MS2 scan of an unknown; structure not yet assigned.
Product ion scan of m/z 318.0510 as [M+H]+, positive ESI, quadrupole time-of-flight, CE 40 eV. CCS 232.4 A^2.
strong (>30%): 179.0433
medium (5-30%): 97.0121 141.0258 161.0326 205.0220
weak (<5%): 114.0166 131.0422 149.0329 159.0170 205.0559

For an [M+H]+ ion, the uncharged species has mass 318.0510 - 1.0073 = 317.0437 Da.
Taking C12H10F3N3O2S from the 75 candidates at 10 ppm (-2.7 ppm error, RDBE 8).
Top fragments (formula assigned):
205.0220 C7H4F3N2O2+, loss of C5H7NS
179.0433 C6H6F3N2O+, loss of C6H5NOS
161.0326 C6H4F3N2+, loss of C6H7NO2S
141.0258 C6H3F2N2+, loss of C6H8FNO2S
Observed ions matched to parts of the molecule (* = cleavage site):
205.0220 *C(=O)Nc1cc(C(F)(F)F)c[nH]c1=O
179.0433 *Nc1cc(C(F)(F)F)c[nH]c1=O
Spectrum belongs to 1-[2-oxo-5-(trifluoromethyl)-1,2-dihydropyridin-3-yl]-3-[(thiophen-3-yl)methyl]urea (C12H10F3N3O2S); structure given as c1[nH]c(=O)c(NC(=O)NCc2ccsc2)cc1C(F)(F)F.
